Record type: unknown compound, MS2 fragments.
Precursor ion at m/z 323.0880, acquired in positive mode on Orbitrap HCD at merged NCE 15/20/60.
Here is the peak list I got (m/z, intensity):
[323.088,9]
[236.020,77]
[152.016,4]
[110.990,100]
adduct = [M+H]+
fragments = 236.020 C11H10NOS2+, 152.016 C7H6NOS+, 110.990 C5H3OS+
neutral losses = C4H9NO (morpholine) to 236.020
formula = C15H18N2O2S2
groups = amide; tertiary amine; morpholine; thiophene
smiles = c1ccsc1C(CNC(=O)c1cccs1)N1CCOCC1
